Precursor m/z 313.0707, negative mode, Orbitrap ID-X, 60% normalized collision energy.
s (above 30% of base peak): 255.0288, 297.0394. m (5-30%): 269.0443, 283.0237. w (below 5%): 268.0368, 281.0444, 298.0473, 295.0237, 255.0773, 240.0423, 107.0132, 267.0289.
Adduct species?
[M-H]-
What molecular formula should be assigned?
C17H14O6
How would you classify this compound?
Flavonoids
Tentative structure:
COc1cc(O)c2c(=O)cc(-c3ccc(O)c(OC)c3)oc2c1
Which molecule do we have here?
Velutin
